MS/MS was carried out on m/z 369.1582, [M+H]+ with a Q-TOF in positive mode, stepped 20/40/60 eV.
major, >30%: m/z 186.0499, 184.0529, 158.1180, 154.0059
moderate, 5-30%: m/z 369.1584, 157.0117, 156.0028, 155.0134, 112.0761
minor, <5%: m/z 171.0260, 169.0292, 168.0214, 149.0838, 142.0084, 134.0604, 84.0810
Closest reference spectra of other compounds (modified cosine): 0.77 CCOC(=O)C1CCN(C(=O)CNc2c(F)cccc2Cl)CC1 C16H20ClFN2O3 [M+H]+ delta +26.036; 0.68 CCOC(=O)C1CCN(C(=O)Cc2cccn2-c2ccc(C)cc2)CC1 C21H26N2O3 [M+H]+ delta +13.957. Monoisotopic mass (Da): 368.1503. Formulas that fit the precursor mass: C17H17FN8O (0.0 ppm), C9H18F6N8O (+0.4 ppm), C18H25ClN2O4 (+1.7 ppm), C13H22F6N2O3 (-6.9 ppm), C22H25O3P (-8.7 ppm); 82 CHNOPSFCl formulas within 10 ppm. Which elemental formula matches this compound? C18H25ClN2O4. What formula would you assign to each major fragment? 184.0529 C9H11ClNO+, 158.1180 C8H16NO2+, 154.0059 C7H5ClNO+. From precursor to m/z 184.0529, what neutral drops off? C9H15NO3. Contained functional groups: ester; amide; methoxy; aniline nitrogen; benzene ring; piperidine; aryl chloride. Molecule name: ethyl 1-{2-[(5-chloro-2-methoxyphenyl)amino]propanoyl}piperidine-4-carboxylate. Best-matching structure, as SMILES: CCOC(=O)C1CCN(C(=O)C(C)Nc2cc(Cl)ccc2OC)CC1.
